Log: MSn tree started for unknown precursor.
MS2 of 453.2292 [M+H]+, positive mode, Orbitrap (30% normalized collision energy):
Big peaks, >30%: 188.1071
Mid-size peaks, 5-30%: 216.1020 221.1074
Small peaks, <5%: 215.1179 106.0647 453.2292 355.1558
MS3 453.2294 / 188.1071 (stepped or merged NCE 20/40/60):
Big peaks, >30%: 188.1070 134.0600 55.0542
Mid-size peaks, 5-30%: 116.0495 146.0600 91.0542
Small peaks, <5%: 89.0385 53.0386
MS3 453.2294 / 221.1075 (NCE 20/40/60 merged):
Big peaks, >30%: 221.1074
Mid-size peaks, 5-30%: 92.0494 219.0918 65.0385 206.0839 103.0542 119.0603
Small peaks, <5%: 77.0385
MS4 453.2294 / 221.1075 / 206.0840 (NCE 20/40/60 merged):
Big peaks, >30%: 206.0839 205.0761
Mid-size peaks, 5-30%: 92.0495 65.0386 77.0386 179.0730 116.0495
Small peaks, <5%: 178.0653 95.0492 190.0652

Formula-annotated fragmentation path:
C28H29N4O2+, minus C16H15N3O gives C12H14NO+
C28H29N4O2+, minus C13H16N2O2 gives C15H13N2+, minus CH3 gives C14H10N2+
1. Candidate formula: C28H28N4O2
2. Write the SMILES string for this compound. CC(C)C(C(=O)NC(Cc1ccccc1)c1nc2ccccc2[nH]1)N1Cc2ccccc2C1=O
